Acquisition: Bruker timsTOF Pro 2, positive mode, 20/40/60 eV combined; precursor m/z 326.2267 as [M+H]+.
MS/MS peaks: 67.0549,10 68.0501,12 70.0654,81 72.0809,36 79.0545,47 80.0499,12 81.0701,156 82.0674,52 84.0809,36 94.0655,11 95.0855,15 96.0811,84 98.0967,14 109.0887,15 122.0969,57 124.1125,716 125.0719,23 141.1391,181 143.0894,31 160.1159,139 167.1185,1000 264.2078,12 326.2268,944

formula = C17H31N3OS
smiles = CCSC1CCCC(NC(=O)NC2CCN(C3CC3)CC2)C1
